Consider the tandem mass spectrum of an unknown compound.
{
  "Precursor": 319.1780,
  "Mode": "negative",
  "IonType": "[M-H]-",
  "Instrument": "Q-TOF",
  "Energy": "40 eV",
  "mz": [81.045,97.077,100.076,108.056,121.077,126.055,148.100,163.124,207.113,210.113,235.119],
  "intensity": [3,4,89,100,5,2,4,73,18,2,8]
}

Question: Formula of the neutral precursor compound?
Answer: C16H24N4O3
Question: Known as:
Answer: (3S,4R)-3-(4-cyclopropyl-1H-1,2,3-triazol-1-yl)-4-(3-methylbutanamido)cyclopentane-1-carboxylic acid
Question: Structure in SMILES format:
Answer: CC(C)CC(=O)NC1CC(C(=O)O)CC1n1cc(C2CC2)nn1
